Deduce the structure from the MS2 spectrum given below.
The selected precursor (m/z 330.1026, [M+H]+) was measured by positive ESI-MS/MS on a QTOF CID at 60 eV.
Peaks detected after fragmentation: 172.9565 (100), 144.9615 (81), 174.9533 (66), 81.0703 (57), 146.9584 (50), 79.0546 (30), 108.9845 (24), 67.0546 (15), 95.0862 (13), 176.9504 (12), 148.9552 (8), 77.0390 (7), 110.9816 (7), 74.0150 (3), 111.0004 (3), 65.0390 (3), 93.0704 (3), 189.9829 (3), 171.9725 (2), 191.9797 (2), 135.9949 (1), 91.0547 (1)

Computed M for [M+H]+: 330.1026 - 1.0073 = 329.0953
Formula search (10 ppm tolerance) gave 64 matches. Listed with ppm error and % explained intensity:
C11H18ClF2N3O4 -0.2 ppm, 64%
C10H18F2N3O5P +0.3 ppm, 67%
C16H21Cl2NO2 +1.2 ppm, 70%
C15H21ClNO3P +1.7 ppm, 70%
Coverage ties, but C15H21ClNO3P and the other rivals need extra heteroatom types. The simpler C16H21Cl2NO2 is right (+1.2 ppm; RDBE 6).
Breaking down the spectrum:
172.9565 C7H3Cl2O+, loss of C9H19NO
144.9615 C6H3Cl2+, loss of C10H19NO2
108.9845 C6H2Cl+, loss of C10H20ClNO2
81.0703 C6H9+, loss of C10H13Cl2NO2
79.0546 C6H7+, loss of C10H15Cl2NO2
The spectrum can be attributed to 2,4-dichloro-N-(1-cyclohexyl-3-hydroxypropyl)benzamide, C16H21Cl2NO2, O=C(NC(CCO)C1CCCCC1)c1ccc(Cl)cc1Cl.
